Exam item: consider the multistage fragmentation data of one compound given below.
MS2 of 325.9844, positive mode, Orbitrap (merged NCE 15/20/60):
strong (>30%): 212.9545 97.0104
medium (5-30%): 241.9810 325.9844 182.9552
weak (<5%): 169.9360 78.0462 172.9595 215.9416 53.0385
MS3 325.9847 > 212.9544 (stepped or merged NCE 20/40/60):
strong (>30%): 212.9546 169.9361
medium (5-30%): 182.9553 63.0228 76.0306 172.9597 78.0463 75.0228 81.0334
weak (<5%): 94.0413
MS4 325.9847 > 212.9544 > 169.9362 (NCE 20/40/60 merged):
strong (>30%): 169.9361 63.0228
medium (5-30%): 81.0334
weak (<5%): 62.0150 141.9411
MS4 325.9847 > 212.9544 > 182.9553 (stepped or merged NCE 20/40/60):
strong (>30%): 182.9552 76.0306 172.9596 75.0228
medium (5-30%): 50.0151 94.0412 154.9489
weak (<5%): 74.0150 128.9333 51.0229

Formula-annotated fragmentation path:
C13H13BrNO2S+ -(C5H7NS)-> C8H6BrO2+ -(C2H3O)-> C6H3BrO+
1. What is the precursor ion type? [M+H]+
2. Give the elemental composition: C13H12BrNO2S
3. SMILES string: COc1ccc(Br)cc1C(=O)NCc1cccs1
